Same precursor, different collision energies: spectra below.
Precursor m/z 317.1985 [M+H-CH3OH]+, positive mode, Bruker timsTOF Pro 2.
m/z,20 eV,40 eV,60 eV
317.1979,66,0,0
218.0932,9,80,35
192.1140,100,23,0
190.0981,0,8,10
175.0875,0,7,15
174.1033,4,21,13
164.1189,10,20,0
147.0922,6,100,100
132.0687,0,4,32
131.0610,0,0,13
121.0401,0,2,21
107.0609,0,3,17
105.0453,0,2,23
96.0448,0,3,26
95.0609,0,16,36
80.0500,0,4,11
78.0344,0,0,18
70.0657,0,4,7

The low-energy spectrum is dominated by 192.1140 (C10H14N3O+), the high-energy spectrum by 147.0922 (C9H11N2+).
Write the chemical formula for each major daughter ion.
192.1140 C10H14N3O+; 190.0981 C10H12N3O+; 175.0875 C10H11N2O+; 174.1033 C10H12N3+; 164.1189 C9H14N3+; 147.0922 C9H11N2+; 132.0687 C8H8N2+; 131.0610 C8H7N2+
Which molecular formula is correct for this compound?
C18H28N4O3
What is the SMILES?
COC1CC(CO)N(CCC(=O)N2CCN(c3ccccn3)CC2)C1
Identified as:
3-[(2S,4R)-2-(hydroxymethyl)-4-methoxypyrrolidin-1-yl]-1-[4-(pyridin-2-yl)piperazin-1-yl]propan-1-one
